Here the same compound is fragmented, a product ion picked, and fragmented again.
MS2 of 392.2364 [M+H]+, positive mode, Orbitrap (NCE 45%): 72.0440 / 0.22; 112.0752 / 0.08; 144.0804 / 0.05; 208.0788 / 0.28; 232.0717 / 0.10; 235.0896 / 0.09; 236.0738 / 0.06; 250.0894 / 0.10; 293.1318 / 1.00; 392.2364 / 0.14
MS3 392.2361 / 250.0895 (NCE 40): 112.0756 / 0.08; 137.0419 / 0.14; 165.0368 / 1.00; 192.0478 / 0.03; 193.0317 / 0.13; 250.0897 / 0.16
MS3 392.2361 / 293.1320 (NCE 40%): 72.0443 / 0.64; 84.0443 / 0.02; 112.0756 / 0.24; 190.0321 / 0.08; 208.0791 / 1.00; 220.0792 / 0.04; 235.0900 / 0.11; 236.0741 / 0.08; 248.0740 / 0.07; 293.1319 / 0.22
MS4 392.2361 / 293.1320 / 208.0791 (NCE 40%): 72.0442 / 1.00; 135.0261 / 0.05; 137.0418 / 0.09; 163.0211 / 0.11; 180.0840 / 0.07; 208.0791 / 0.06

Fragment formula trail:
C21H34N3O2S+, minus C8H18N2 gives C13H16NO2S+
C21H34N3O2S+, minus C6H13N gives C15H21N2O2S+, minus C4H7NO gives C11H14NOS+
FORMULA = C21H33N3O2S
SMILES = CN(C)C(=O)c1cc2c(s1)CCC(C(=O)NCCCN1CCC(C)CC1)C2
NAME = N2,N2-DIMETHYL-N5-[3-(4-METHYLPIPERIDIN-1-YL)PROPYL]-4,5,6,7-TETRAHYDRO-1-BENZOTHIOPHENE-2,5-DICARBOXAMIDE
